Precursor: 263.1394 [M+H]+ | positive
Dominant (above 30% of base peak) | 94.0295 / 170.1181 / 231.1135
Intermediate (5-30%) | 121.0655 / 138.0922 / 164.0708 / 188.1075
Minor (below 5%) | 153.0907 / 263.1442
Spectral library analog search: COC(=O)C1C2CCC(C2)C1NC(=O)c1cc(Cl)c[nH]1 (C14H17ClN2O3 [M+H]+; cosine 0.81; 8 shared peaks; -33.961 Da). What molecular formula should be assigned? C14H18N2O3. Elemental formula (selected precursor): C14H19N2O3+. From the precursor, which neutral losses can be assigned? CH4O (methanol) to 231.1135. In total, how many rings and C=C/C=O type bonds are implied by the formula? 7. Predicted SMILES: C12CCC(C1)C(C(=O)OC)C2NC(=O)c1ccc[nH]1. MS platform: Bruker timsTOF Pro 2. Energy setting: 20 eV. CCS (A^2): 157.9.
